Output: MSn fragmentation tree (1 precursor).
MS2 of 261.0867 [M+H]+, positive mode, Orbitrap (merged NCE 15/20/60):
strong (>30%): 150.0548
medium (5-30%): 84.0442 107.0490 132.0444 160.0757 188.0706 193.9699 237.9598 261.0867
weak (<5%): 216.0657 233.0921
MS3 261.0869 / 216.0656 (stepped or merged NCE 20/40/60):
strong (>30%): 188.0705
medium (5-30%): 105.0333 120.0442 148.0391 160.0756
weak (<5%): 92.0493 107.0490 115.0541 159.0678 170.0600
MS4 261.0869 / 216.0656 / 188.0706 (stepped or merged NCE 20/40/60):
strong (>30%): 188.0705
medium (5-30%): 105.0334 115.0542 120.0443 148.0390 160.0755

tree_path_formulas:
C13H13N2O4+, minus CH3NO gives C12H10NO3+, minus CO gives C11H10NO2+
{"formula": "C13H12N2O4", "smiles": "O=C1CCC(N2Cc3ccc(O)cc3C2=O)C(=O)N1", "name": "3-(6-hydroxy-1-oxoisoindolin-2-yl)piperidine-2,6-dione"}
